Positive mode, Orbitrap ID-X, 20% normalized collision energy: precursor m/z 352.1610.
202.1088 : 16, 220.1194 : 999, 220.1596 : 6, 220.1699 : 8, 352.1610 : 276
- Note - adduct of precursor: [M+H]+
- From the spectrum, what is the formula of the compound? C15H21N5O5
- Formula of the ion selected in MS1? C15H22N5O5+
- Which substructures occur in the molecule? alcohol; imidazole; pyrimidine
- What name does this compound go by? N-2-Hydroxycyclopentyladenosine
- Tentative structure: C1(O)C(CO)OC(n2cnc3c(NC4CCCC4O)ncnc32)C1O
